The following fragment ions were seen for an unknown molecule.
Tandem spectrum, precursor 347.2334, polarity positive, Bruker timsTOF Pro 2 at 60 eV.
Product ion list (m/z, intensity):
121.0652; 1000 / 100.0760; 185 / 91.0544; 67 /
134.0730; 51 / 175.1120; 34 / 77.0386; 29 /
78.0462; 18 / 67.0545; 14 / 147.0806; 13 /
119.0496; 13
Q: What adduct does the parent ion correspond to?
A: [M+H]+
Q: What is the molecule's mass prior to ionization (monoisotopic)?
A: 346.2256
Q: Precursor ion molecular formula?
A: C20H31N2O3+
Q: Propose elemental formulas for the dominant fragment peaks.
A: 175.1120 C12H15O+, 134.0730 C9H10O+, 121.0652 C8H9O+, 100.0760 C5H10NO+, 91.0544 C7H7+
Q: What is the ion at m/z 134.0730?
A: C9H10O+
Q: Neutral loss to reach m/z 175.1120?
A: C8H16N2O2
Q: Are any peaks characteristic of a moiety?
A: 100.0760 = methylene-morpholinium; 77.0386 = phenyl
Q: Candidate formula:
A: C20H30N2O3
Q: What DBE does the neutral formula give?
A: 7
Q: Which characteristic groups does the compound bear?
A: amide, methoxy, tertiary amine, benzene ring, morpholine
Q: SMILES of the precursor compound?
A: COc1ccc(C2(NC(=O)C(C)CN3CCOCC3)CCCC2)cc1
